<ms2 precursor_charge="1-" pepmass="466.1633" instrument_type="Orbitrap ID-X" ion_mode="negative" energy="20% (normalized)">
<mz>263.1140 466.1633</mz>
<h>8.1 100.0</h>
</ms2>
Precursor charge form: [M-H]-. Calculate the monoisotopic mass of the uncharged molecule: 467.1724. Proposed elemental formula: C24H26ClN5O3. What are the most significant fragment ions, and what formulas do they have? 263.1140 C12H15N4O3-. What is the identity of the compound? Citarinostat. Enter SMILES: O=C(CCCCCCNC(=O)c1cnc(N(c2ccccc2)c2ccccc2Cl)nc1)NO.
